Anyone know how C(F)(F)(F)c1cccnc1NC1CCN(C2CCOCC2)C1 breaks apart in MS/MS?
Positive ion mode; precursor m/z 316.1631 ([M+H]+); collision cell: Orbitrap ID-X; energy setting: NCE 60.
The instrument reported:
# moderate, 5 to 30%
232.106 203.079 201.064 189.063 167.041 164.062 163.067 84.081 68.049 57.070 43.018 42.034 41.038
# major, over 30%
215.079 187.048 110.096 82.065 70.065 67.054 55.054
